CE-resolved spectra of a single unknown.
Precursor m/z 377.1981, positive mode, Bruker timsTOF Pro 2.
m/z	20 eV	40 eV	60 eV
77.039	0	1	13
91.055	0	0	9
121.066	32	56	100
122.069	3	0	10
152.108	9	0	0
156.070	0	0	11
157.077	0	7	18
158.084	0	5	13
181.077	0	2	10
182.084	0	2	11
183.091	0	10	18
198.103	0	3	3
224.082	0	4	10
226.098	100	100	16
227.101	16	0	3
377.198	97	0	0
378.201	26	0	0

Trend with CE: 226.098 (C13H12N3O+) dominant early, 121.066 (C8H9O+) dominant late.
adduct	[M+H]+
fragments	226.098 C13H12N3O+, 224.082 C13H10N3O+, 183.091 C12H11N2+, 182.084 C12H10N2+, 181.077 C12H9N2+, 158.084 C10H10N2+, 157.077 C10H9N2+, 156.070 C10H8N2+
formula	C22H24N4O2
smiles	COc1ccc(CN(C)C(=O)Nc2c3c(nn2-c2ccccc2)CCC3)cc1
